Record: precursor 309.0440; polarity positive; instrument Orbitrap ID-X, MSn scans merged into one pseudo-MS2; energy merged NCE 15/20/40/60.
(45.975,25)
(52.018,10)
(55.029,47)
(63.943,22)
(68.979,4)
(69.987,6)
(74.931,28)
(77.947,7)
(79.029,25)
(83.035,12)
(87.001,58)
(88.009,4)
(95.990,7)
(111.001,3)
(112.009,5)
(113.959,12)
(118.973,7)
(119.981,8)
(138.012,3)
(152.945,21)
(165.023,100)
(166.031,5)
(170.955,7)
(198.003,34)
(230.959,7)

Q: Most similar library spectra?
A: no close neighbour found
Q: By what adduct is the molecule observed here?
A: [M+H]+
Q: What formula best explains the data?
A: C8H8N10S2
Q: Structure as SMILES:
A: Cn1nnnc1Sc1ccc(Sc2nnnn2C)nn1
